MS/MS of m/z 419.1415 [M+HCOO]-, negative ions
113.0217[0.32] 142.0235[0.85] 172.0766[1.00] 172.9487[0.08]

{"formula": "C20H20F2N2O3", "smiles": "COC(C(=O)NC(C)c1ccc2c(c1)CCC(=O)N2)c1cc(F)cc(F)c1", "instrument": "Bruker timsTOF Pro 2", "collision_energy": "40 eV", "ccs": "209.9"}
